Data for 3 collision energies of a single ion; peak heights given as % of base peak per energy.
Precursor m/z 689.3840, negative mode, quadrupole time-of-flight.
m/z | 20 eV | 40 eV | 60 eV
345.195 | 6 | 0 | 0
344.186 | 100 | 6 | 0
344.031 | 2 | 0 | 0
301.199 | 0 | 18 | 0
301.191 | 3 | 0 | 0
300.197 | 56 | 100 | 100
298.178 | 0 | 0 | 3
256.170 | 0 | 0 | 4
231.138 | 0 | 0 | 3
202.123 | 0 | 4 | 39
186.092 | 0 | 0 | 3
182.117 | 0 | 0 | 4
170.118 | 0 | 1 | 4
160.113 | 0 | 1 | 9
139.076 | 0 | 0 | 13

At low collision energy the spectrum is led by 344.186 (C20H26NO4-); at high energy, 300.197 (C19H26NO2-) takes over.
adduct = [2M-H]-
formula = C20H27NO4
smiles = CC1CCC(CCC(=O)N2CCC(C(=O)O)(c3ccccc3)CC2)O1
